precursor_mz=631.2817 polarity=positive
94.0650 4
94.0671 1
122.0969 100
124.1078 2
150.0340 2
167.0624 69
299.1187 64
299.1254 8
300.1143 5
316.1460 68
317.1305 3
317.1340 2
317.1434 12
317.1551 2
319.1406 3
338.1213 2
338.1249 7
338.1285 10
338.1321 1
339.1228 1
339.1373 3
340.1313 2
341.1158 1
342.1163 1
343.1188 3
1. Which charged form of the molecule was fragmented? [2M+H]+
2. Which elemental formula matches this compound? C17H18FN3O2
3. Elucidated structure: c1cccc(N(CC)C(=O)CNc2ccc(F)c(C(N)=O)c2)c1
4. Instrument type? Bruker timsTOF Pro 2
5. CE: 40 eV
6. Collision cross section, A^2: 247.1
